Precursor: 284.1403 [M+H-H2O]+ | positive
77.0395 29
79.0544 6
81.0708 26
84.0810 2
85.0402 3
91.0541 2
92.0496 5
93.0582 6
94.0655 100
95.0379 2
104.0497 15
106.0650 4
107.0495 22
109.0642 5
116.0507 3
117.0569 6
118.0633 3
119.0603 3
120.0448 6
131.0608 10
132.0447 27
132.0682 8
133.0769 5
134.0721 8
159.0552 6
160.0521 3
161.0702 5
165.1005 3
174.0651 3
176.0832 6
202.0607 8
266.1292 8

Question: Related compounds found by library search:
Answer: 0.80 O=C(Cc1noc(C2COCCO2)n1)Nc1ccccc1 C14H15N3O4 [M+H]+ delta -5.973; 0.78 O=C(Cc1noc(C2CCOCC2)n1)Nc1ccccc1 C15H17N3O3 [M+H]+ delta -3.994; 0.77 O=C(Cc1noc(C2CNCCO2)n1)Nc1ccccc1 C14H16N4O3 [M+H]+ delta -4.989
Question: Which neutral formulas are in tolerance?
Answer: C9H19N9OS (+0.9 ppm), C16H19N3O3 (+3.1 ppm), C14H21F2N3S (+3.9 ppm), C14H16FN7 (-5.1 ppm), C13H20F5NO (-9.7 ppm); 30 CHNOPSFCl formulas within 10 ppm
Question: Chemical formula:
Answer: C16H19N3O3
Question: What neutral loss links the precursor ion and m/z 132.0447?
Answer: C8H12N2O
Question: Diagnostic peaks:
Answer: 77.0395 = phenyl
Question: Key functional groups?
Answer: amide, alcohol, benzene ring
Question: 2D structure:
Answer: N(C(=O)Cc1noc(CC2(O)CCCC2)n1)c1ccccc1
Question: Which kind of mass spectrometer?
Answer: Bruker timsTOF Pro 2
Question: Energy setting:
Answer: 40 eV
Question: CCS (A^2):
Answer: 174.6
